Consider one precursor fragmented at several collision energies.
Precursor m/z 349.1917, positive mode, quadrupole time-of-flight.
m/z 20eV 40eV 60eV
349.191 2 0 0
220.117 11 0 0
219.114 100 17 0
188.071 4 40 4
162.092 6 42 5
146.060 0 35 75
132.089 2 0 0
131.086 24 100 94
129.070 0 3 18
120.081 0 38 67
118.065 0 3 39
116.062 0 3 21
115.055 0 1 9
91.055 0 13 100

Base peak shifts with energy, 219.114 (C12H15N2O2+) first, then 91.055 (C7H7+) at the top of the ramp.
What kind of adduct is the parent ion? [M+H]+
Which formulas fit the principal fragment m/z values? 219.114 C12H15N2O2+, 188.071 C11H10NO2+, 162.092 C10H12NO+, 146.060 C9H8NO+, 131.086 C10H11+, 129.070 C10H9+, 120.081 C8H10N+, 118.065 C8H8N+
Deduce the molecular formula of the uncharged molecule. C22H24N2O2
Report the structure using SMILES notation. CC(=O)N1CCc2cc(C(=O)N(C)C3CCCc4ccccc43)ccc21
Title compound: 1-acetyl-N-methyl-N-(1,2,3,4-tetrahydronaphthalen-1-yl)-2,3-dihydro-1H-indole-5-carboxamide
